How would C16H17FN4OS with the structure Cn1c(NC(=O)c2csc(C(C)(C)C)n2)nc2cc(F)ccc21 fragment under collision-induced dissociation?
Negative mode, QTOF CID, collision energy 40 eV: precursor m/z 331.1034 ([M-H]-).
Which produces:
HIGH (>30%): 140.054, 164.063, 205.023. MID (5-30%): 185.119.
